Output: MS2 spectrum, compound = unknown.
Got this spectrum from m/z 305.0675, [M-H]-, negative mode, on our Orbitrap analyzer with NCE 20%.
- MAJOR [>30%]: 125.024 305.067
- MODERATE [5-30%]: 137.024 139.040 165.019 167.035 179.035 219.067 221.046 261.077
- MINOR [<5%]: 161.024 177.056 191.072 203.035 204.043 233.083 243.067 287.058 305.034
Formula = C15H14O7
Groups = phenol, alcohol, benzene ring
Smiles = Oc1cc(O)c2c(c1)OC(c1cc(O)c(O)c(O)c1)C(O)C2
Name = (+)-Gallocatechin
